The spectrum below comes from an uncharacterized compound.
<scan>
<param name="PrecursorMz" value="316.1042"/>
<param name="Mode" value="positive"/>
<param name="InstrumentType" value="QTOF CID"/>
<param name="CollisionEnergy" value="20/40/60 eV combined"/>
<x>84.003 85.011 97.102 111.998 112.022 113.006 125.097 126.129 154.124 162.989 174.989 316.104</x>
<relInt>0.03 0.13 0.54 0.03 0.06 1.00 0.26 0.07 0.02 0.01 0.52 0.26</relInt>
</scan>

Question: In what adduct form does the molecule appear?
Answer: [M+H]+
Question: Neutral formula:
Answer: C14H21NO3S2
Question: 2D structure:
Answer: CC1CCC(C(=O)NCc2ccc(S(C)(=O)=O)s2)CC1
